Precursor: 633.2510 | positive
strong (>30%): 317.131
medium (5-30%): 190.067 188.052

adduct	[2M+H]+
formula	C17H17FN2O3
smiles	n1c(C)c(C(=O)N2CCCC(C(=O)O)C2)cc2ccc(F)cc12
name	1-(7-fluoro-2-methylquinoline-3-carbonyl)piperidine-3-carboxylic acid
instrument	Bruker timsTOF Pro 2
collision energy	stepped 20/40/60 eV
